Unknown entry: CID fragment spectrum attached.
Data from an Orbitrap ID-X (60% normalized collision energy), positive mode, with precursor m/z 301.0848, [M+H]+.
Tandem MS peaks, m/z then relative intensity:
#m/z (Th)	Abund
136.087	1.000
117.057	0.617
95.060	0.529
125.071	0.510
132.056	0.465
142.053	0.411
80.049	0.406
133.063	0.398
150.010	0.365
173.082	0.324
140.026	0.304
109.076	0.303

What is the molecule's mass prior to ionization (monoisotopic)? 300.0778. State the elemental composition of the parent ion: C15H14ClN4O+. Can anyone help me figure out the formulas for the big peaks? 142.053 C9H6N2+, 95.060 C5H7N2+, 80.049 C5H6N+. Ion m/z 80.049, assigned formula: C5H6N+. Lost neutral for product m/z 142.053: C6H8ClN2O. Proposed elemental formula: C15H13ClN4O. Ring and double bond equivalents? 11. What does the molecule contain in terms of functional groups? benzene ring, pyrazole, aryl chloride. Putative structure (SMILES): Cc1cc(C)n(-c2nccnc2Oc2ccc(Cl)cc2)n1. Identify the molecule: 2-(4-chlorophenoxy)-3-(3,5-dimethyl-1H-pyrazol-1-yl)pyrazine.
